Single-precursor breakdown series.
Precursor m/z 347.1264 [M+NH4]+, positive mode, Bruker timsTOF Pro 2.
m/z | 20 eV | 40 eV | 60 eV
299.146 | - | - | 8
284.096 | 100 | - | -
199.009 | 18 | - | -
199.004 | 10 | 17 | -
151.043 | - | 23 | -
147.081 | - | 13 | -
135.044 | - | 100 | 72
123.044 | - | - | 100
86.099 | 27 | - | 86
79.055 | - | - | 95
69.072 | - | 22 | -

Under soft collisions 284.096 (C13H18NO4S+) leads; under hard collisions 123.044 (C7H7O2+) leads.
Question: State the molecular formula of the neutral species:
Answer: C14H19NO6S
Question: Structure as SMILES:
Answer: O1COc2cc(C)c(S(=O)(=O)NC(C(=O)O)C(C)CC)cc21
